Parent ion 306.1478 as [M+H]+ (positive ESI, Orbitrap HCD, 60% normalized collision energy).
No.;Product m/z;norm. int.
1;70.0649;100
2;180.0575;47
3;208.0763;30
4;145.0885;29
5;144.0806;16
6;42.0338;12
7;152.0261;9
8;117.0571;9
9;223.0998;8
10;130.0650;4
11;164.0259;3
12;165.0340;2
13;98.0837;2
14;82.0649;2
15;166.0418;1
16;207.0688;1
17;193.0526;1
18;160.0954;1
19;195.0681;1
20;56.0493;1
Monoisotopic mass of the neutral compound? 305.1407. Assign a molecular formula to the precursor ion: C15H21ClN5+. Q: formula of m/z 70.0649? C4H8N+. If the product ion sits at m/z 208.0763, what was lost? C4H8N3. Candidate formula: C15H20ClN5. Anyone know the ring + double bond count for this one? 8. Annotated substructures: tertiary amine; aniline nitrogen; benzene ring; piperazine; aryl chloride. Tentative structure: Cc1ccc(Cl)cc1N1CCN(Cc2nncn2C)CC1. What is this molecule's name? 1-(5-chloro-2-methylphenyl)-4-[(4-methyl-4H-1,2,4-triazol-3-yl)methyl]piperazine.
